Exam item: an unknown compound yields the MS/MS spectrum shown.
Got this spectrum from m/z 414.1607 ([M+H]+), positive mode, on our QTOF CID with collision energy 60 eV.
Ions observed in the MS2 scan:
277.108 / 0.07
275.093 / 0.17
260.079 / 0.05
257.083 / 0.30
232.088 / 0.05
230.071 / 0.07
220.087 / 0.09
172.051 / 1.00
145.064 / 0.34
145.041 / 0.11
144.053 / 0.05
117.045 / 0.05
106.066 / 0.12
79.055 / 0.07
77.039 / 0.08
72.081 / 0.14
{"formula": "C20H23N5O3S", "smiles": "CCN(CC)S(=O)(=O)c1cc(NC(=O)c2cnn(-c3cccnc3)c2)ccc1C"}
